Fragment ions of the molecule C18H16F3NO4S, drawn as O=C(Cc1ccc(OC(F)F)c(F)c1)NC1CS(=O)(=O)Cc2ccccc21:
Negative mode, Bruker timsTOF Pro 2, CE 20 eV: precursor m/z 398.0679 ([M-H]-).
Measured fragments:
mass: [115.056,124.033,148.022,158.061,173.008,175.038,179.018,304.096,330.082,334.107,398.068]
y: [2,2,4,21,4,69,44,14,10,13,100]
label: [null,"C7H5FO-","C8H6NS-","C10H8NO-",null,"C8H6F3O-","C9H7O2S-","C17H13F3NO-",null,"C18H15F3NO2-","C18H15F3NO4S-"]
Collision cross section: 188.2
